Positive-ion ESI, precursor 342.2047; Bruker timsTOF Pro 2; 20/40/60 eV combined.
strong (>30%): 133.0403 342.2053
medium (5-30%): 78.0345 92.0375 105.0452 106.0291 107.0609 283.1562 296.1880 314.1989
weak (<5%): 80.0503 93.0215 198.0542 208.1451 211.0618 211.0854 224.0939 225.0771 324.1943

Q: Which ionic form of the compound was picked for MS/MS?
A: [M+H]+
Q: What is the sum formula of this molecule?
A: C17H23N7O
Q: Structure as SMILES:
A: CC(Cc1cc(NC(=O)c2cnc3c(c2)nnn3C)[nH]n1)C(C)(C)C
